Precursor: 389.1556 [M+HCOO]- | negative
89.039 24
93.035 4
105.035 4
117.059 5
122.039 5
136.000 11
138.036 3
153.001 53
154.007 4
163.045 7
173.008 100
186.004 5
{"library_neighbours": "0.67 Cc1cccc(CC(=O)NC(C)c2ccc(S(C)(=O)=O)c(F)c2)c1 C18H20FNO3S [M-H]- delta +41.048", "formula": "C16H25FN2O3S", "rdbe": "5", "smiles": "CCC(C)(CC)NC(=O)NC(C)c1ccc(S(C)(=O)=O)c(F)c1", "instrument": "Bruker timsTOF Pro 2", "collision_energy": "60 eV", "ccs": "192.8"}
